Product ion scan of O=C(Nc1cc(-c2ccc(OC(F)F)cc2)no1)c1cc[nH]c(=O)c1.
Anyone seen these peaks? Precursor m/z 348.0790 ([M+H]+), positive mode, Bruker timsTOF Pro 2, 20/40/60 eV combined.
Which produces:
moderate [5 to 30%]	94.029	119.025 [C6H3N2O+]	122.024	140.035	147.020	179.046	182.042 [C9H6F2NO+]	184.058 [C9H8F2NO+]	228.048	280.072
intense [over 30%]	121.040	132.045	139.051	165.030	210.037 [C10H6F2NO2+]	348.080 [C16H12F2N3O4+]
CCS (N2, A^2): 186.6
